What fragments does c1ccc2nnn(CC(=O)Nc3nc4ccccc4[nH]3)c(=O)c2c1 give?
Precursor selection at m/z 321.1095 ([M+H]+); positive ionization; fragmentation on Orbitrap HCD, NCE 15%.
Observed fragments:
strong (>30%): 265.109 146.071 [C8H8N3+] 132.044
medium (5-30%): 293.104 236.082 174.066 [C9H8N3O+] 150.055 120.044
